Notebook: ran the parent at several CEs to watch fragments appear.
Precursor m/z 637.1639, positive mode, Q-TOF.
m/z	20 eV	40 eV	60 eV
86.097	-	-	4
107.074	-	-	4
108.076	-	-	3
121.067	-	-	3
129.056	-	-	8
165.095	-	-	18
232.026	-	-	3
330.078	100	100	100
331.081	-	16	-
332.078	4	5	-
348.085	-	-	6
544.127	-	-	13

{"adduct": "[2M+Na]+", "fragments": "330.078 C15H17NNaO4S+", "formula": "C15H17NO4S", "smiles": "COc1ccc(OC)c(S(=O)(=O)Nc2ccccc2C)c1"}
